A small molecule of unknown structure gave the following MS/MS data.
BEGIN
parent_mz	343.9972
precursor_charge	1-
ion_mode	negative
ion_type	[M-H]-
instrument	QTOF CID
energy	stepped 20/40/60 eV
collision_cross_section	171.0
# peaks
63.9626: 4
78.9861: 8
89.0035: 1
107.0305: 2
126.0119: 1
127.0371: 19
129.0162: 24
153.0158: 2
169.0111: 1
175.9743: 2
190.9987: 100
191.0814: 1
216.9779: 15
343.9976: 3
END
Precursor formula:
C14H9ClF2NO3S-
Fragment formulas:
216.9779 C8H3F2O3S-; 190.9987 C7H5F2O2S-; 78.9861 CH3O2S-
Peak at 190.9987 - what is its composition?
C7H5F2O2S-
What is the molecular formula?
C14H10ClF2NO3S
Index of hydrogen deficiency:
9
Title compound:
N-(3-chlorophenyl)-2-(3,4-difluorobenzenesulfonyl)acetamide
What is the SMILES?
O=C(CS(=O)(=O)c1ccc(F)c(F)c1)Nc1cccc(Cl)c1
